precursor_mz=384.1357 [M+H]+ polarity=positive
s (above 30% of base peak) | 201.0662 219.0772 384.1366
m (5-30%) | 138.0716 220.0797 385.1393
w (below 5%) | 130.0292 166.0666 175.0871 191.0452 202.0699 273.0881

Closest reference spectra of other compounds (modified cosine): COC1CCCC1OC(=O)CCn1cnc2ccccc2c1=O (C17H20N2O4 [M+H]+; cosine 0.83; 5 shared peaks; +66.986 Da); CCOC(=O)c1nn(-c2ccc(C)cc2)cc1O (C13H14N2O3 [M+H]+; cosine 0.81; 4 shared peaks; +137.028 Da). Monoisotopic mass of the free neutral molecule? 383.1281. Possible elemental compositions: C20H18FN3O4 (+0.8 ppm), C11H21N5O10 (-1.1 ppm), C12H22F5N3O3S (-4.6 ppm); 120 CHNOPSFCl formulas within 10 ppm. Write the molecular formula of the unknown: C20H18FN3O4. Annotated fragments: 201.0662 C11H9N2O2+, 166.0666 C9H9FNO+, 138.0716 C8H9FN+. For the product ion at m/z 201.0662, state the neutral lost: C9H10FNO2. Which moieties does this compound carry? ester; amide; benzene ring; aryl fluoride. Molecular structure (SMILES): CCn1nc(C(=O)OC(C)C(=O)Nc2ccccc2F)c2ccccc2c1=O. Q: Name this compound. 1-[(2-fluorophenyl)carbamoyl]ethyl 3-ethyl-4-oxo-3,4-dihydrophthalazine-1-carboxylate. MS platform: Bruker timsTOF Pro 2. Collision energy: 20 eV. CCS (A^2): 194.0.
